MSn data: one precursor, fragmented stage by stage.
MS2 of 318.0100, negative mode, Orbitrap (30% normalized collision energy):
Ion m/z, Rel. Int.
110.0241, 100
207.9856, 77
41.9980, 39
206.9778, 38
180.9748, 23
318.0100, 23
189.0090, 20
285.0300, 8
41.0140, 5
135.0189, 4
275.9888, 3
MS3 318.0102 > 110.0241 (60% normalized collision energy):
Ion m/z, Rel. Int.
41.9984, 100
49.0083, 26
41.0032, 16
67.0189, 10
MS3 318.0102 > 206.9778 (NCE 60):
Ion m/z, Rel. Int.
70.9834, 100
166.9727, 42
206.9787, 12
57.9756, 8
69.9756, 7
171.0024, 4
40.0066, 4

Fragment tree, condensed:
C14H9ClN3O2S- -(C9H5ClN2S)-> C5H4NO2-
C14H9ClN3O2S- -(C5H5NO2)-> C9H4ClN2S-
Adduct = [M-H]-
Formula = C14H10ClN3O2S
Smiles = c1cc(-c2csc(NNC(=O)c3ccco3)n2)ccc1Cl
